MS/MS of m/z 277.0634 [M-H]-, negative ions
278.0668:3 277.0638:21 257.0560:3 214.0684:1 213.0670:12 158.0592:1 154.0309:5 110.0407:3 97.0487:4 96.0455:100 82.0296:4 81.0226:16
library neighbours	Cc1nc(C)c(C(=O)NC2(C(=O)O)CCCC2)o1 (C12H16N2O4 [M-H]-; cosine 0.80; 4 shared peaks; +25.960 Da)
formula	C13H11FN2O4
groups	carboxylic acid; amide; benzene ring; aryl fluoride
smiles	Cc1cc(CC(=O)Nc2cc(C(=O)O)ccc2F)no1
name	4-fluoro-3-[2-(5-methyl-1,2-oxazol-3-yl)acetamido]benzoic acid
instrument	Bruker timsTOF Pro 2
collision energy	20/40/60 eV combined
ccs	159.3
